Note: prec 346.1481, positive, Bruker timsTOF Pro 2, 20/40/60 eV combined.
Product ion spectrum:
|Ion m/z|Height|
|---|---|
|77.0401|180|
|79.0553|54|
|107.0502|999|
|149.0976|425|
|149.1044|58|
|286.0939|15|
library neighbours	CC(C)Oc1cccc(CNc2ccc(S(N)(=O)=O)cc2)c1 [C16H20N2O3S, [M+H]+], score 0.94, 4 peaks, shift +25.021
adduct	[M+H]+
formula	C19H23NO3S
fragments	149.0976 C10H13O+; 107.0502 C7H7O+; 79.0553 C6H7+; 77.0401 C6H5+
diagnostic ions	77.0401 = phenyl
smiles	c1cc(C)ccc1NC(=O)CS(=O)Cc1ccccc1OC(C)C
